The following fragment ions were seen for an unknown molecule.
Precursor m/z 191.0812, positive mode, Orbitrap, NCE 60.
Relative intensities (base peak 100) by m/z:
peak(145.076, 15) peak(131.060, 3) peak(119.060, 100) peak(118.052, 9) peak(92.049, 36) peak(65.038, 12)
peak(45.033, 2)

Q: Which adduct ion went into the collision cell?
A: [M+H]+
Q: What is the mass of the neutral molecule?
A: 190.0742
Q: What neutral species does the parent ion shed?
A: CH2O2 (formic acid (or H2O + CO)) to 145.076
Q: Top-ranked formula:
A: C10H10N2O2
Q: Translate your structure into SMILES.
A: O=C(O)C(C)n1cnc2ccccc21
